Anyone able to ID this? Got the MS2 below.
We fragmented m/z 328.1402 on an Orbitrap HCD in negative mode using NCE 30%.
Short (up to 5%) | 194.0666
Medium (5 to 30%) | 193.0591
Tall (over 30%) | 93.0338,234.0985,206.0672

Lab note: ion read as [M-H]-, so M = 328.1402 + 1.0073 = 329.1475 Da.
Within 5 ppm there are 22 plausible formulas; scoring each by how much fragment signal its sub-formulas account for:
C10H20N9O2P -0.9 ppm, 100%
C11H20ClN9O -1.4 ppm, 100%
C16H27NO2S2 -2.6 ppm, 100%
C16H19N5O3 -4.0 ppm, 100%
Candidate C16H19N5O3 preferred (-4.0 ppm, RDBE 10); candidates such as C10H20N9O2P achieve the same coverage only with more heteroatom kinds.
Main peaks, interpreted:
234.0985 C10H12N5O2-, loss of C6H6O
206.0672 C8H8N5O2-, loss of C8H10O
194.0666 C7H8N5O2-, loss of C9H10O
193.0591 C7H7N5O2-, loss of C9H11O
93.0338 C6H5O-, loss of C10H13N5O2
Substructures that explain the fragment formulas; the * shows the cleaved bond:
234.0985 *CCCn1c(N)nc2c1c(=O)n(C)c(=O)n2C
206.0672 *Cn1c(N)nc2c1c(=O)n(C)c(=O)n2C
194.0666 *n1c(N)nc2c1c(=O)n(C)c(=O)n2C
193.0591 *n1c(N)nc2c1c(=O)n(C)c(=O)n2C
Identified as Cn1c(=O)c2c(nc(N)n2CCCOc2ccccc2)n(C)c1=O (molecular formula C16H19N5O3).
